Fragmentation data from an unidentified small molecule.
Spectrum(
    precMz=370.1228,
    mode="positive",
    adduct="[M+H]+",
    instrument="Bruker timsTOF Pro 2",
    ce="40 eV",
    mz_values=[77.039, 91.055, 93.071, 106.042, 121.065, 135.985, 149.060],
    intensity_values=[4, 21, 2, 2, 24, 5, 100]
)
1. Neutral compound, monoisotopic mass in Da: 369.1147
2. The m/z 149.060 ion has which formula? C9H9O2+
3. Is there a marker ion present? 77.039 = phenyl
4. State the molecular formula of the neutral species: C19H19N3O3S
5. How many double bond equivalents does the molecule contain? 12
6. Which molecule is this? 2-[4-(3-methoxy-4-methylbenzoyl)piperazine-1-carbonyl]thiophene-3-carbonitrile
7. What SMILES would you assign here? COc1cc(C(=O)N2CCN(C(=O)c3sccc3C#N)CC2)ccc1C
